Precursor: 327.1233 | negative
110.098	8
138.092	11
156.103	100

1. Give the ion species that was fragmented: [M-H]-
2. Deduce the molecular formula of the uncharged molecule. C14H21ClN4O3
3. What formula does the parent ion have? C14H20ClN4O3-
4. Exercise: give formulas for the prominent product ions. 156.103 C8H14NO2-, 138.092 C8H12NO-, 110.098 C7H12N-
5. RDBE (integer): 6
6. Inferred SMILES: Cn1cc(Cl)c(CNC(=O)N2CCCCC2CCC(=O)O)n1
7. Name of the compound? 3-(1-{[(4-chloro-1-methyl-1H-pyrazol-3-yl)methyl]carbamoyl}piperidin-2-yl)propanoic acid
8. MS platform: Bruker timsTOF Pro 2
9. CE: 40 eV
10. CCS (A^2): 175.9
